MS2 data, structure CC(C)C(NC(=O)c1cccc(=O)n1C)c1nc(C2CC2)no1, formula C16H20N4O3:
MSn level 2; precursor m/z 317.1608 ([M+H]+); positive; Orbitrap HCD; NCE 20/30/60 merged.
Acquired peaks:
# High (> 30 %)
317.160 [C16H21N4O3+]	207.113 [C11H15N2O2+]	136.039 [C7H6NO2+]	108.044 [C6H6NO+]
# Mid (5–30 %)
164.107	121.039 [C6H5N2O+]	110.060 [C6H8NO+]	55.054 [C4H7+]
# Low (≤ 5 %)
175.086 [C10H11N2O+]	165.102 [C9H13N2O+]	157.076	80.049 [C5H6N+]
